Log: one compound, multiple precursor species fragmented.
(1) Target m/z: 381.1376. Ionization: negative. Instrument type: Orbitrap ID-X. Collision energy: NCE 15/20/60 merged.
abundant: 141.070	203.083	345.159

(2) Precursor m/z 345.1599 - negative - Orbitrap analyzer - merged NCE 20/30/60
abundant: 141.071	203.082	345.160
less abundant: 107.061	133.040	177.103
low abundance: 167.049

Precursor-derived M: 346.1682 from 381.1376 as [M+Cl]-, 346.1672 from 345.1599 as [M-H]-.
Proposed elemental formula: C22H22N2O2. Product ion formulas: from the [M+Cl]- precursor, 345.159 C22H21N2O2-, 203.083 C11H11N2O2-, 141.070 C11H9-. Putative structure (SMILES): CC(C)C(=O)Nc1cccc(NC(=O)Cc2cccc3ccccc23)c1.
